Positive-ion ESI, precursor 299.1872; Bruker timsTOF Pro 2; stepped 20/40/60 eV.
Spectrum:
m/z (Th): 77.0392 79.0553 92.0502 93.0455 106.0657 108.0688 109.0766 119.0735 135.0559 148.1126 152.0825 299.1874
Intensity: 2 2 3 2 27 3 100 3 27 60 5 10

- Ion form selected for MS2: [M+H]+
- Determine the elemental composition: C17H22N4O
- What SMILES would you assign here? CCCNc1ccc(CNC(=O)Nc2ccncc2C)cc1
